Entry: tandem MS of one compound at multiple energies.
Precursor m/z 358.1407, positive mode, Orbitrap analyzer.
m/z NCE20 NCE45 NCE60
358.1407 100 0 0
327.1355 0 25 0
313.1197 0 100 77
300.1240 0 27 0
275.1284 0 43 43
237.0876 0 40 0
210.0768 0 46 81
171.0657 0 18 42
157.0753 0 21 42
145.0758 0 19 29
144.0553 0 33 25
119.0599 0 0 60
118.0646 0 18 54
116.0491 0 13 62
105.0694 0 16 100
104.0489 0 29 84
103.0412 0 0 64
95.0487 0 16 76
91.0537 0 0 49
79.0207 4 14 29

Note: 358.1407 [C19H16N7O+] is the top peak at low CE, replaced by 105.0694 [C8H9+] once the energy is high.
adduct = [M+H-H2O]+
fragments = 237.0876 C12H9N6+; 210.0768 C11H8N5+; 119.0599 C7H7N2+; 118.0646 C8H8N+; 105.0694 C8H9+; 104.0489 C7H6N+; 103.0412 C7H5N+; 91.0537 C7H7+
formula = C19H17N7O2
smiles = Cc1ccc(Nc2nc3nonc3nc2NNC(=O)c2ccccc2)cc1C
